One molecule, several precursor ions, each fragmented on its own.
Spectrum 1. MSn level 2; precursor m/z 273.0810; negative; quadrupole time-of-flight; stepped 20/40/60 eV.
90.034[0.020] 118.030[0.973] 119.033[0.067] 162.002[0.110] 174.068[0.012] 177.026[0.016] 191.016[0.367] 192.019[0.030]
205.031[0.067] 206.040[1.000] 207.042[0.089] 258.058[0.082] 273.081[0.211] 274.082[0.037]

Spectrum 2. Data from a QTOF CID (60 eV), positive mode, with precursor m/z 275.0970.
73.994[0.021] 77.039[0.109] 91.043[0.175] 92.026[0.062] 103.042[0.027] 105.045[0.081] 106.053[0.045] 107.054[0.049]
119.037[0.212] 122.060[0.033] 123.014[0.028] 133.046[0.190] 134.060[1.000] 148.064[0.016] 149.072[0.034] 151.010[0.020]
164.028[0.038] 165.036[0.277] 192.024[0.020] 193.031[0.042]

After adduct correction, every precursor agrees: 274.0883 from 273.0810 as [M-H]-; 274.0897 from 275.0970 as [M+H]+.
Question: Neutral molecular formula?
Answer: C13H14N4OS
Question: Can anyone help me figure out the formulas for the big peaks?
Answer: from the [M+H]+ precursor, 193.031 C8H7N3OS+, 164.028 C7H6N3S+, 77.039 C6H5+
Question: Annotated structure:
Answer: c1(-c2ccc(OC)cc2)nnc(SCCCC#N)[nH]1
